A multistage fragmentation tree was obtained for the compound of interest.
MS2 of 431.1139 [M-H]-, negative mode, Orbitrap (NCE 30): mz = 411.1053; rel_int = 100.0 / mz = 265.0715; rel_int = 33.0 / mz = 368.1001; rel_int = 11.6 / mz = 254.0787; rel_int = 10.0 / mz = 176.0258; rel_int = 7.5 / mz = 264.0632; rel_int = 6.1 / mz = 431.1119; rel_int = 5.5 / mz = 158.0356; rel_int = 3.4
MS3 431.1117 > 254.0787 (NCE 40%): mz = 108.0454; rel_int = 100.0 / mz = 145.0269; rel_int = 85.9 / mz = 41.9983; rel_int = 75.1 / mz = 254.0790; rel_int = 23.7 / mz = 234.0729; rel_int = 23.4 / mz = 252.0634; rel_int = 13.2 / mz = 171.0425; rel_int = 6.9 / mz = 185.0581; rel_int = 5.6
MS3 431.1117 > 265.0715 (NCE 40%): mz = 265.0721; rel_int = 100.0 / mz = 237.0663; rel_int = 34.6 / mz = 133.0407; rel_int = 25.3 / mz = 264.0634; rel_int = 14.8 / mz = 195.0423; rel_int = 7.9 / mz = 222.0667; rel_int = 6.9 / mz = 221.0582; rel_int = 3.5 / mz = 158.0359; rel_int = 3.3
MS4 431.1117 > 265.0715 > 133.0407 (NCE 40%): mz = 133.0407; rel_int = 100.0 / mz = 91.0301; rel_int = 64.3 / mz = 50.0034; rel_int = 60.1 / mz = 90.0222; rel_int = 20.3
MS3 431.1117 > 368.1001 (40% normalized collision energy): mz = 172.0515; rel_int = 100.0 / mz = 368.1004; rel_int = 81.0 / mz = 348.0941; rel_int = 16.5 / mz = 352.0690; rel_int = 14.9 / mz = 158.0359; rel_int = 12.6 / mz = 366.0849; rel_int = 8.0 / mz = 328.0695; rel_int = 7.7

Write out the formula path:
C21H15F4N4O2- -(CH2FNO)-> C20H13F3N3O-
Q: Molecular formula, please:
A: C21H16F4N4O2
Q: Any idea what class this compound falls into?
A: Benzene and substituted derivatives / Trifluoromethylbenzenes
Q: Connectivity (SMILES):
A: CC1=C(C(=O)Nc2cc3cn[nH]c3cc2F)C(c2ccc(C(F)(F)F)cc2)CC(=O)N1
